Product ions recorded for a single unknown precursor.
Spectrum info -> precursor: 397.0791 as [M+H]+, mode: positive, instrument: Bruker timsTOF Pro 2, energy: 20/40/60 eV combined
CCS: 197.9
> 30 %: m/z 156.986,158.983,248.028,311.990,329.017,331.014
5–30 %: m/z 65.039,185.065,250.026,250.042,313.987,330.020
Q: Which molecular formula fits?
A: C18H18ClFN2O3S
Q: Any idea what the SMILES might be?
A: O=C(Nc1ccc(S(=O)(=O)NC2CCCC2)cc1)c1ccc(Cl)cc1F
